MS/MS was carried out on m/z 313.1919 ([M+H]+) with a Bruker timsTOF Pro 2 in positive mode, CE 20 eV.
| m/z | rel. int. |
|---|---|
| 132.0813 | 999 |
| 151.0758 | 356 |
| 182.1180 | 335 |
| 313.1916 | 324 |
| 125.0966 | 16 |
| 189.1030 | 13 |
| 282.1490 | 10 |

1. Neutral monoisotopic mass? 312.1838
2. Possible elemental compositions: C11H26ClFN6O (+1.8 ppm), C17H29O3P (-2.6 ppm), C19H24N2O2 (+2.7 ppm), C14H30FO4P (-6.2 ppm), C14H24F4N2O (+6.9 ppm); 25 CHNOPSFCl formulas within 10 ppm
3. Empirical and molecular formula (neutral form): C19H24N2O2
4. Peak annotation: 182.1180 C10H16NO2+; 151.0758 C9H11O2+; 132.0813 C9H10N+
5. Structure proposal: Cc1oc(C(C)C)cc1C(=O)N(C)C1CCCc2cccnc21
